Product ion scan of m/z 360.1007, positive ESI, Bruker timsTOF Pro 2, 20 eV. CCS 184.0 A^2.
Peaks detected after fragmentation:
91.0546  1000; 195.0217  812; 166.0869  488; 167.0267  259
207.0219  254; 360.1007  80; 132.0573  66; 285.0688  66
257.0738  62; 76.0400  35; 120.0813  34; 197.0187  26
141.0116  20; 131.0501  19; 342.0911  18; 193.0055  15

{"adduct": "[M+H]+", "formula": "C19H18ClNO4", "smiles": "O=C(O)CN(Cc1ccccc1)C(=O)C1COc2ccc(Cl)cc2C1"}
